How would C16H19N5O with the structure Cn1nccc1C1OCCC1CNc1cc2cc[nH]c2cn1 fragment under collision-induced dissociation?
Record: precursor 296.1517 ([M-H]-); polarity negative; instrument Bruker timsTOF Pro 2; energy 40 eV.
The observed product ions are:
131.0502, 100 / 131.0462, 23 / 130.0413, 17 [C7H4N3-] / 81.0449, 12 [C4H5N2-] / 296.1554, 11
CCS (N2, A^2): 172.1
